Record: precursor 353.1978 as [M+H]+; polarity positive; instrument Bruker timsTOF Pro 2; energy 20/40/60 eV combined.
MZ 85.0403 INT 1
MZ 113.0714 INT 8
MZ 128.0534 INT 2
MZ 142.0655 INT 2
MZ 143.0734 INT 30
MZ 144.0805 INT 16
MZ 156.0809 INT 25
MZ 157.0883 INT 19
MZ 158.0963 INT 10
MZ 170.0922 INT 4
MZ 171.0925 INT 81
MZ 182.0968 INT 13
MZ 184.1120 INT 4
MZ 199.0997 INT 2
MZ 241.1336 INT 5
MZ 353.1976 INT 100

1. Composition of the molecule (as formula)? C20H24N4O2
2. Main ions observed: 171.0925 C11H11N2+, 157.0883 C11H11N+, 156.0809 C11H10N+, 144.0805 C10H10N+, 143.0734 C10H9N+
3. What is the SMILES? CCn1cc(OC2COCC2NCc2ccc3nc(C)ccc3c2)cn1
